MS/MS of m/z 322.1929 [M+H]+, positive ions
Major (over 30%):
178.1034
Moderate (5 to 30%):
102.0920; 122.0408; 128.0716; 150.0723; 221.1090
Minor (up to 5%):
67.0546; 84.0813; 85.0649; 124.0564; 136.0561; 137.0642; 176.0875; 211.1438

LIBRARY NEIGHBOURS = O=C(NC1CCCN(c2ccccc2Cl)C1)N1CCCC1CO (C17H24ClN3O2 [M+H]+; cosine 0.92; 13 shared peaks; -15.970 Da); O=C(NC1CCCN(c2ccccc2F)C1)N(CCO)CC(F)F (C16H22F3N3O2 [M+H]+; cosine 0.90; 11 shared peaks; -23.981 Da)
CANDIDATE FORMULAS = C17H24FN3O2 (+1.1 ppm), C15H29FNO3P (-4.0 ppm), C20H23N3O (+4.7 ppm), C10H21F2N9O (+5.9 ppm); 16 CHNOPSFCl formulas within 10 ppm
FORMULA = C17H24FN3O2
FRAGMENTS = 221.1090 C12H14FN2O+; 178.1034 C11H13FN+; 176.0875 C11H11FN+; 150.0723 C9H9FN+; 128.0716 C6H10NO2+; 124.0564 C7H7FN+; 122.0408 C7H5FN+; 102.0920 C5H12NO+
SMILES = O=C(NC1CCCN(c2ccccc2F)C1)N1CCC(CO)C1
INSTRUMENT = Bruker timsTOF Pro 2
COLLISION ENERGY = 40 eV
CCS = 176.3
